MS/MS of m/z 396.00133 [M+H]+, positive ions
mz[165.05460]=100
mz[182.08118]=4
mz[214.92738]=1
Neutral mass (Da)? 394.9939. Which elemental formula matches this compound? C15H14BrN3O3S. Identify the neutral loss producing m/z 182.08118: C6H3BrN2S. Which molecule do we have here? N-[(5-bromopyridin-2-yl)carbamothioyl]-2,6-dimethoxybenzamide. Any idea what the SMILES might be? COc1cccc(OC)c1C(=O)NC(=S)Nc1ccc(Br)cn1. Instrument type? Orbitrap ID-X. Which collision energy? NCE 15%.
